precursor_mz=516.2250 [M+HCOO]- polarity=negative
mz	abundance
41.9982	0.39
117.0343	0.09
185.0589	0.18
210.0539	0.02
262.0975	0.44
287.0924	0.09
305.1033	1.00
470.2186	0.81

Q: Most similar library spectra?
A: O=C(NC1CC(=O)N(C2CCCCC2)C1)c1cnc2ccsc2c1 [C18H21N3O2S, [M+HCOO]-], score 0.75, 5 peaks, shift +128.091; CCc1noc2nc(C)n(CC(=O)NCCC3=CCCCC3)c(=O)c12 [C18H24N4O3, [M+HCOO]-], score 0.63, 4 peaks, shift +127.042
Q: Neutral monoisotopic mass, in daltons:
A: 471.2270
Q: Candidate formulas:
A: C27H29N5O3 (-0.5 ppm), C21H43Cl2N3S2 (-1.6 ppm), C18H38ClN5O5S (-3.0 ppm); 72 CHNOPSFCl formulas within 5 ppm
Q: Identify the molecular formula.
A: C27H29N5O3
Q: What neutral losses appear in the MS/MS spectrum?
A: CH2O2 (formic acid from the adduct) to 470.2186
Q: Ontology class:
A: Benzene and substituted derivatives / Diphenylethers
Q: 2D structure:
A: C=CC(=O)N1CCC(C2CCNc3c(C(N)=O)c(-c4ccc(Oc5ccccc5)cc4)nn32)CC1
Q: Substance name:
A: Zanubrutinib
Q: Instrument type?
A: Orbitrap ID-X, MSn scans merged into one pseudo-MS2
Q: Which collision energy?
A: NCE 15/20/40/60 merged
